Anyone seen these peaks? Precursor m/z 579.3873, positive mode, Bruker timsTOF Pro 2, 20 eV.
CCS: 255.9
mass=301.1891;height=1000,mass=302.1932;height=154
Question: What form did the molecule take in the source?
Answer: [2M+Na]+
Question: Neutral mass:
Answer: 278.1994
Question: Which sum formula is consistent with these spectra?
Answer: C16H26N2O2
Question: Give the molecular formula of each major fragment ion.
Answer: 301.1891 C16H26N2NaO2+
Question: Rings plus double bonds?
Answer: 5
